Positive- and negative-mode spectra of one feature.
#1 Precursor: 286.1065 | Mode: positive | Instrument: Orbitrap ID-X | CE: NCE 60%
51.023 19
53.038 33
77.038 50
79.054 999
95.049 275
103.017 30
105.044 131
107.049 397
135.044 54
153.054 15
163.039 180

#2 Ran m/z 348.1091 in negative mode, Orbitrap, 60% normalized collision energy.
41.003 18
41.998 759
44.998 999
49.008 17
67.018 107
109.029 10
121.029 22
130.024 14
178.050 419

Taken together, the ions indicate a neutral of 303.1098 from 286.1065 as [M+H-H2O]+; 303.1109 from 348.1091 as [M+HCOO]-.
- Which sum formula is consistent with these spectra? C16H17NO5
- What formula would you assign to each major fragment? from the [M+H-H2O]+ precursor, 163.039 C9H7O3+, 135.044 C8H7O2+, 107.049 C7H7O+, 95.049 C6H7O+, 79.054 C6H7+
- Resolved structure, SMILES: c1coc(C(O)CCNC(=O)c2ccc(C(=O)OC)cc2)c1
